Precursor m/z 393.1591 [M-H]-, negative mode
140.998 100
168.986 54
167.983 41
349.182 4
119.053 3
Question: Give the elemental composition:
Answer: C20H27ClN2O4
Question: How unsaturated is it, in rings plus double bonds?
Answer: 8
Question: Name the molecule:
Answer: N-(3-chloro-4-methoxyphenyl)-2-{1-[2-(morpholin-4-yl)-2-oxoethyl]cyclopentyl}acetamide
Question: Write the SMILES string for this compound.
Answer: C(C(=O)N1CCOCC1)C1(CC(=O)Nc2ccc(OC)c(Cl)c2)CCCC1
Question: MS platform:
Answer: Bruker timsTOF Pro 2
Question: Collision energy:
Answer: 60 eV
Question: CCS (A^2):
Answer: 219.8
